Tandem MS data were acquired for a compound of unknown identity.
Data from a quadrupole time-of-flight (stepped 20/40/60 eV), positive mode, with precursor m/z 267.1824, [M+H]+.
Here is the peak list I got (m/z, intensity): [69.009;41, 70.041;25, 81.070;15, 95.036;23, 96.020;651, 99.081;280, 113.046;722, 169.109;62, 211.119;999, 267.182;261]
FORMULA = C13H22N4O2
GROUPS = amide
SMILES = CC1(NC(=O)c2ncn(C(C)(C)C)n2)CCCOC1
NAME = 1-tert-butyl-N-(3-methyloxan-3-yl)-1H-1,2,4-triazole-3-carboxamide
